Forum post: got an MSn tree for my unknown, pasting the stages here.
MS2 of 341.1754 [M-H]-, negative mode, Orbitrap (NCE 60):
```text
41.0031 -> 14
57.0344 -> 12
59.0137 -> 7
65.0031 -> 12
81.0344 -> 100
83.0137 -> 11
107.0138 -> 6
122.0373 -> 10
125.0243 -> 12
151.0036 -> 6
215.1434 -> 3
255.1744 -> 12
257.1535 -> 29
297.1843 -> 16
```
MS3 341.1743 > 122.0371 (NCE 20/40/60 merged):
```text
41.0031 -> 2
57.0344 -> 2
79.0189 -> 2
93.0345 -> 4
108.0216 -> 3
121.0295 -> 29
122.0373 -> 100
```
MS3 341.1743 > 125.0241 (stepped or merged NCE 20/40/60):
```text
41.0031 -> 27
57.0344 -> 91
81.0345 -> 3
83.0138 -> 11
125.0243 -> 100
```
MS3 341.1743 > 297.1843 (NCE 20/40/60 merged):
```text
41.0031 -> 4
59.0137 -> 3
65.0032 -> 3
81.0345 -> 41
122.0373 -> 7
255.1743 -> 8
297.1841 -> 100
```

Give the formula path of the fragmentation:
C21H25O4- -(C14H19O2)-> C7H6O2-
C21H25O4- -(C15H20O)-> C6H5O3-
C21H25O4- -(CO2)-> C20H25O2-
{"formula": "C21H26O4", "smiles": "O=C(CCCCCCCCc1ccccc1)c1c(O)cc(O)cc1O", "name": "9-phenyl-1-(2,4,6-trihydroxyphenyl)nonan-1-one"}
